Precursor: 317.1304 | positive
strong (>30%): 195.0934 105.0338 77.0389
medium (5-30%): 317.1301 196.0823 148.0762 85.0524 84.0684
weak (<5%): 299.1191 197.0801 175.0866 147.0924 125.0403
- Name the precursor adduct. [M+H]+
- Uncharged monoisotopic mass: 316.1223
- Formulas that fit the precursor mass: C17H17FN2O3 (+2.5 ppm), C15H19F3N2S (+3.2 ppm), C10H20N8S2 (-6.7 ppm), C12H26ClFN2S2 (+6.7 ppm); 53 CHNOPSFCl formulas within 10 ppm
- Formula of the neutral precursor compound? C17H17FN2O3
- Report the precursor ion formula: C17H18FN2O3+
- Assigned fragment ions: 195.0934 C10H12FN2O+, 105.0338 C7H5O+, 77.0389 C6H5+
- Motif-indicating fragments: 105.0338 = benzoyl, 77.0389 = phenyl
- Structural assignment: O=C(COc1ccccc1F)NCCNC(=O)c1ccccc1
- MS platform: Bruker timsTOF Pro 2
- CE: 20/40/60 eV combined
- Collision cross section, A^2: 176.5
